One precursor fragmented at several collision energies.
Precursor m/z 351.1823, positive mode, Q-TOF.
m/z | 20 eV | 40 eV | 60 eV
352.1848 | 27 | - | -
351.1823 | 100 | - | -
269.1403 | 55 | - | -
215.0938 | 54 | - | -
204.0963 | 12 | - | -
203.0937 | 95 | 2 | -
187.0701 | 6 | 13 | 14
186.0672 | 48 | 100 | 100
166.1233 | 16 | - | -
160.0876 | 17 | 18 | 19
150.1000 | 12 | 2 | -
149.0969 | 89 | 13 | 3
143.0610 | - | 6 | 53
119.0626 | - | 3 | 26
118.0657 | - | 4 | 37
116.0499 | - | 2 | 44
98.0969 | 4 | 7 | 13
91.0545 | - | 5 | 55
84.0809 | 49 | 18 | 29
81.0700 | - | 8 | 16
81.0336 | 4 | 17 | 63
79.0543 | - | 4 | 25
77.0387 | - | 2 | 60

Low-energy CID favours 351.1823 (C20H23N4O2+), whereas high-energy CID favours 186.0672 (C10H8N3O+).
adduct	[M+H]+
fragments	269.1403 C15H17N4O+, 215.0938 C11H11N4O+, 203.0937 C10H11N4O+, 186.0672 C10H8N3O+, 166.1233 C10H16NO+, 160.0876 C9H10N3+, 149.0969 C10H13O+, 143.0610 C9H7N2+
formula	C20H22N4O2
smiles	CC1CCN(C(=O)Nc2ccn(-c3ccccc3)n2)C(c2ccco2)C1
